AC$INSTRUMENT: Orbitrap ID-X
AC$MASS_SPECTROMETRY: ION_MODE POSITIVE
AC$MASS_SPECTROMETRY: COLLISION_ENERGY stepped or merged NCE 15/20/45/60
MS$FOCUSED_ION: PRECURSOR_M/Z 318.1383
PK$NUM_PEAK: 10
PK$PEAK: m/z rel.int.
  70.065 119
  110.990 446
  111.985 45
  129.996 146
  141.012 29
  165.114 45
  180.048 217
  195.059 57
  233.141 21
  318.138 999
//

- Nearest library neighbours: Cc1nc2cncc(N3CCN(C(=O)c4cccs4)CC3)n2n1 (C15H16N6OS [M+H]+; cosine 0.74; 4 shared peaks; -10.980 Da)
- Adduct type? [M+H]+
- Formulas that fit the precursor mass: C15H19N5OS (0.0 ppm), C7H21ClFN9S (-0.9 ppm), C11H22ClF2N3O3 (-2.4 ppm), C10H14F3N9 (-4.4 ppm); 21 CHNOPSFCl formulas within 5 ppm
- Molecular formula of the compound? C15H19N5OS
- Structure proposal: CN(C)c1cc(N2CCN(C(=O)c3cccs3)CC2)cnn1
